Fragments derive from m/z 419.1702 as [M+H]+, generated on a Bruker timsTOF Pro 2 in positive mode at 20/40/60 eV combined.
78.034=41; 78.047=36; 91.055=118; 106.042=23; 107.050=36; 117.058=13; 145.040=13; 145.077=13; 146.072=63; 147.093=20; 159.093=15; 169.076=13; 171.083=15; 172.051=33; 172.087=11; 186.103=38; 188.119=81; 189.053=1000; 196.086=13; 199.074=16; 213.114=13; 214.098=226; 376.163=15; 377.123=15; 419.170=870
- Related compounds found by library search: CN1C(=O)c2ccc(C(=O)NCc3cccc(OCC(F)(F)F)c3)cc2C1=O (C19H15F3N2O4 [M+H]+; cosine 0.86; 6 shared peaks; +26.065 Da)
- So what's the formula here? C21H21F3N4O2
- Predicted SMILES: CC(C)c1c(C(=O)NCc2cccc(OCC(F)(F)F)c2)cnn1-c1ccccn1
